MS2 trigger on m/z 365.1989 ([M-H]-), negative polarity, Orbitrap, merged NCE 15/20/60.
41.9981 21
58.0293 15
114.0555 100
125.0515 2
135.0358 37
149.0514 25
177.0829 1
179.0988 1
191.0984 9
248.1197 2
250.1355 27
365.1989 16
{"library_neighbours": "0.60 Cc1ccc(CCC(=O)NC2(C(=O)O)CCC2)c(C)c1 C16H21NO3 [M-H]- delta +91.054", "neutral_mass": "366.2067", "candidate_formulas": "C18H27FN4O3 (-1.5 ppm), C13H27F5N4O2 (+2.1 ppm), C17H34O6S (-3.9 ppm); 20 CHNOPSFCl formulas within 5 ppm", "formula": "C18H27FN4O3", "fragments": "149.0514 C8H6FN2-; 135.0358 C7H4FN2-; 114.0555 C5H8NO2-; 58.0293 C2H4NO-; 41.9981 CNO-", "diagnostic_ions": "41.9981 = cyanate", "groups": "amide; alcohol; aniline nitrogen; urea; benzene ring; aryl fluoride", "smiles": "CC(=O)N1CCCN(c2ccc(F)cc2NC(=O)NC(C)(C)CO)CC1"}
